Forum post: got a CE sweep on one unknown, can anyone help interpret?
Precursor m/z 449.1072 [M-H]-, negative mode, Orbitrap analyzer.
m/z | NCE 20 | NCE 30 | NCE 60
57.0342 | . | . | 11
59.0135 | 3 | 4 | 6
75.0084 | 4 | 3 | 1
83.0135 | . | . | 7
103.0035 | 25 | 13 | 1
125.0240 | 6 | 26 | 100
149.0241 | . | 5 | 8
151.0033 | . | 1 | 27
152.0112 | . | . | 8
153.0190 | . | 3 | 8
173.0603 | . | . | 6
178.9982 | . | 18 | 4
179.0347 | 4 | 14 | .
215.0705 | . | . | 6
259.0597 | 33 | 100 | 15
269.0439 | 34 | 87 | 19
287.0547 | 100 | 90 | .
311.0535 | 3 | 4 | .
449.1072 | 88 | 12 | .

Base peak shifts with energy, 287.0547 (C15H11O6-) first, then 125.0240 (C6H5O3-) at the top of the ramp.
{"fragments": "287.0547 C15H11O6-; 269.0439 C15H9O5-; 259.0597 C14H11O5-; 179.0347 C9H7O4-; 178.9982 C8H3O5-; 151.0033 C7H3O4-; 125.0240 C6H5O3-; 103.0035 C3H3O4-", "formula": "C21H22O11", "class": "Phenylpropanoids and polyketides > Flavonoids > Flavonoid glycosides", "smiles": "O=C1c2c(OC3OC(CO)C(O)C(O)C3O)cc(O)cc2OC1(O)Cc1ccc(O)cc1", "name": "Hovetrichoside C", "reported_from": "Hovenia trichocarpa"}
